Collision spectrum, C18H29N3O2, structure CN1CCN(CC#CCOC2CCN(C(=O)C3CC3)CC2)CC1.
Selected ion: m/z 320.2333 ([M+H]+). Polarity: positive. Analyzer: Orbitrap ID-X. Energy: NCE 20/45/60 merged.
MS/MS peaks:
56.0492   0.034, 58.0648   0.114, 69.0331   0.070, 70.0648   0.219, 84.0804   0.184, 98.0835   0.029, 101.1069   0.052, 110.0597   0.024, 113.1070   0.189, 152.1067   0.073, 218.0366   0.032, 252.2070   0.030, 320.2331   1.000
